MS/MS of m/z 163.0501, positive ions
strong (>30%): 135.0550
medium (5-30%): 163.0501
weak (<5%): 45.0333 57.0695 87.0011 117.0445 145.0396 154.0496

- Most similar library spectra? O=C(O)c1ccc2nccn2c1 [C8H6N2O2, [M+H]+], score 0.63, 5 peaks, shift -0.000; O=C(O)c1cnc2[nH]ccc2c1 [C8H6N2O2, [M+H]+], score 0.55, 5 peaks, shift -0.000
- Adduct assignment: [M+H]+
- Formula: C8H6N2O2
- Equivalents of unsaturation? 7
- Identify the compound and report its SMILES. O=C(O)c1ccn2ccnc2c1
- So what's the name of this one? Imidazo[1,2-a]pyridine-7-carboxylic acid
- Instrument: Orbitrap ID-X
- CE: NCE 30%
